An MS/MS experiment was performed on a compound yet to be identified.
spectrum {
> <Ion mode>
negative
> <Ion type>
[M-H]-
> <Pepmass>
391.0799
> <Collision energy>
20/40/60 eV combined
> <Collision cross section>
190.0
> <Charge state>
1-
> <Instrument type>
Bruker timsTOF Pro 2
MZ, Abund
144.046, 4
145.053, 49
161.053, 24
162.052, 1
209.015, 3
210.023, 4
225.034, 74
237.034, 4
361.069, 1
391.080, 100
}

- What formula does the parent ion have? C18H19N2O4S2-
- Major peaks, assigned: 237.034 C10H9N2O3S-; 210.023 C9H8NO3S-; 145.053 C9H7NO-; 144.046 C9H6NO-
- Molecular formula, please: C18H20N2O4S2
- Ring/double-bond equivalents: 10
- In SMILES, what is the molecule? s1ccc(C2CN(S(=O)(=O)c3ccc4c(c3)CCC(=O)N4)CC2CO)c1
